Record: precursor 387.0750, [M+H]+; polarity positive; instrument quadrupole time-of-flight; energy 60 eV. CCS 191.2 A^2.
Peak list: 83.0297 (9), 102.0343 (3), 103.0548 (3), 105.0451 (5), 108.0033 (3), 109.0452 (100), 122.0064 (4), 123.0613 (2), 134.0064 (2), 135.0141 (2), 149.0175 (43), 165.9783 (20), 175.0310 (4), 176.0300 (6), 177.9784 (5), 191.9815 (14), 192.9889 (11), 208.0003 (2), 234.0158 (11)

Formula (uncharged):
C18H15FN4OS2
Which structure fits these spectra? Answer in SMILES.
S(c1nnc2sc3ccccc3n12)C(C)C(=O)NCc1ccc(F)cc1
